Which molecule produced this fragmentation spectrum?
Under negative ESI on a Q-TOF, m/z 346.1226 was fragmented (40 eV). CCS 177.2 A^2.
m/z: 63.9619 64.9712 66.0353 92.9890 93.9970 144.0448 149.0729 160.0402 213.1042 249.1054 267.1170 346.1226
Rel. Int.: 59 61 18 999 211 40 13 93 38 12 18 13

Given [M-H]-, one obtains M = 346.1226 + 1.0073 = 347.1299 Da.
Candidates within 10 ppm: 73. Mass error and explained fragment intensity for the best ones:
C17H21N3O3S -1.4 ppm, 100%
C11H22N7O2PS +1.6 ppm, 100%
C12H21F4N3O2S +2.3 ppm, 94%
C10H18FN9O2S +3.0 ppm, 100%
C14H22FN3O4S -4.7 ppm, 100%
Equal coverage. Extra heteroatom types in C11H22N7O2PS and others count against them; C17H21N3O3S stands (-1.4 ppm, RDBE 9).
What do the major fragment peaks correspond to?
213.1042 C13H13N2O-, loss of C4H7NO2S
93.9970 CH4NO2S-, loss of C16H16N2O
92.9890 CH3NO2S-, loss of C16H17N2O
64.9712 HO2S-, loss of C17H19N3O
63.9619 O2S-, loss of C17H20N3O
The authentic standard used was 1-cyclopropyl-N-({3-[(methylsulfamoyl)methyl]phenyl}methyl)-1H-pyrrole-2-carboxamide, C17H21N3O3S, SMILES CNS(=O)(=O)Cc1cccc(CNC(=O)c2cccn2C2CC2)c1.
